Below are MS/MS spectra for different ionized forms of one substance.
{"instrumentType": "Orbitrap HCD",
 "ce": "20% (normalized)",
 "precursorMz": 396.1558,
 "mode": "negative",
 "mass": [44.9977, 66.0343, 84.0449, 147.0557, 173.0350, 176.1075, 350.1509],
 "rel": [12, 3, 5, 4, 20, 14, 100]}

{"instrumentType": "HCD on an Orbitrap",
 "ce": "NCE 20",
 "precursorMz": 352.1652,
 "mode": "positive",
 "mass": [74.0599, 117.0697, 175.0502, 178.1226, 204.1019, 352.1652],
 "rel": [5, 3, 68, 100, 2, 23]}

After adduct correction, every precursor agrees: 351.1576 from 396.1558 as [M+HCOO]-; 351.1579 from 352.1652 as [M+H]+.
formula: C20H21N3O3
fragments: from the [M+H]+ precursor, 178.1226 C11H16NO+, 175.0502 C9H7N2O2+, 117.0697 C9H9+, 74.0599 C3H8NO+
smiles: Cc1nc2cc(NC(=O)N3CCOC(Cc4ccccc4)C3)ccc2o1
